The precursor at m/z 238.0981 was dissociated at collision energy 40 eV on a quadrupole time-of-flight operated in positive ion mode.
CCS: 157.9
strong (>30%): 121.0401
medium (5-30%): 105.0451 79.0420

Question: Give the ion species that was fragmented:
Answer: [M+H]+
Question: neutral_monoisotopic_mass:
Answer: 237.0902
Question: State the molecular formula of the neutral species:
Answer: C14H11N3O
Question: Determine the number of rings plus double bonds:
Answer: 11
Question: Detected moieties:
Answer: benzene ring; pyridine
Question: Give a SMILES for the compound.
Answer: Cc1ccccc1-c1nc(-c2ccncc2)no1
